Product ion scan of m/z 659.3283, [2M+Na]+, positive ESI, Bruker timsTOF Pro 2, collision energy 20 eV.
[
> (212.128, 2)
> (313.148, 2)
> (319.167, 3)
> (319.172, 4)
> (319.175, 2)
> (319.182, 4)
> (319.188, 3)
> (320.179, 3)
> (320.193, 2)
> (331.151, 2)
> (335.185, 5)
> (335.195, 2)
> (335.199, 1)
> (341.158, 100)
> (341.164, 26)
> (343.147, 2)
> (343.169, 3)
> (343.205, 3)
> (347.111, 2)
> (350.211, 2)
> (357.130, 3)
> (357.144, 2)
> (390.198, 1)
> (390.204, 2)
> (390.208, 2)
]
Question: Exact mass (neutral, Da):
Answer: 318.1692
Question: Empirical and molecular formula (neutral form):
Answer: C16H22N4O3
Question: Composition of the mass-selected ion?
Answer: C32H44N8NaO6+
Question: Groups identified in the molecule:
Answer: ester; amide; methoxy
Question: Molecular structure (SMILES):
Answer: COC(=O)c1cn(C2CN(C(=O)C3CCC(C)=C(C)C3)C2)nn1
